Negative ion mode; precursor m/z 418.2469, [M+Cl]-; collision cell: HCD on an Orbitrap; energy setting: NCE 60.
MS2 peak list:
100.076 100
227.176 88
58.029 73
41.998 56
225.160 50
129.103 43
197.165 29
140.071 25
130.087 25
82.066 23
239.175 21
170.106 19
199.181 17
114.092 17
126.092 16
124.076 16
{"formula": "C20H37N3O4", "smiles": "CCCCC(C=O)NC(=O)C(CC(C)C)NC(=O)C(CC(C)C)NC(C)=O", "name": "Calpain inhibitor I"}
